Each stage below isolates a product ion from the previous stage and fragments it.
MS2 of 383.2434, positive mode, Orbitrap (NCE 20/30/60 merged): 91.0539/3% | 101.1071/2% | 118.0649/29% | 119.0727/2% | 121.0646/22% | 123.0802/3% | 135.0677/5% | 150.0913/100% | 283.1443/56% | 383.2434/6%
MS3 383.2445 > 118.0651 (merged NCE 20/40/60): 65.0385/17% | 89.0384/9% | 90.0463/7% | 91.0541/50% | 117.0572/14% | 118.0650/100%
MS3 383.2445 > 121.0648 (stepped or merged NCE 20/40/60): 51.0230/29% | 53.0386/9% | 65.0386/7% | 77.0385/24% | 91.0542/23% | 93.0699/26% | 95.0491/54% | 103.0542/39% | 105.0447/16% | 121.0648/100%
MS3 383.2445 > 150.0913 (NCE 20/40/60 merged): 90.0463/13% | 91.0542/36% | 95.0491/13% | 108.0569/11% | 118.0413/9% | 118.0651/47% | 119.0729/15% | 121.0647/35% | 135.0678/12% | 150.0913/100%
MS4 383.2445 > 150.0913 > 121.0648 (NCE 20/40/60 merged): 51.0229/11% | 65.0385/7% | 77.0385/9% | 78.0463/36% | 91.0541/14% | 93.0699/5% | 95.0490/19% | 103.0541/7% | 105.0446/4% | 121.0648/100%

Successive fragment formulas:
C22H31N4O2+ -(C14H23N3O2)-> C8H8N+
C22H31N4O2+ -(C14H22N4O)-> C8H9O+
C22H31N4O2+ -(C13H19N3O)-> C9H12NO+ -(CH3N)-> C8H9O+
Selected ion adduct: [M+H]+
From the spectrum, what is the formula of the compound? C22H30N4O2
Suggested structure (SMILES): COc1ccc(C(CNC(=O)Nc2cccc(C)c2)N2CCN(C)CC2)cc1
